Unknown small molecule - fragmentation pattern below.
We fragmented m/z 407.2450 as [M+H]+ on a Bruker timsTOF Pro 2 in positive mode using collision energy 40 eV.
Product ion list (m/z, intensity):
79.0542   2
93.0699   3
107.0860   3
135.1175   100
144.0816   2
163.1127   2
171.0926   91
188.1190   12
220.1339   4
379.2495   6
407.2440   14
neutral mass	406.2369
precursor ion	C24H31N4O2+
formula	C24H30N4O2
name	2-[(adamantan-1-yl)formamido]-N-{1-[4-(1H-imidazol-1-yl)phenyl]ethyl}acetamide
smiles	CC(NC(=O)CNC(=O)C12CC3CC(CC(C3)C1)C2)c1ccc(-n2ccnc2)cc1
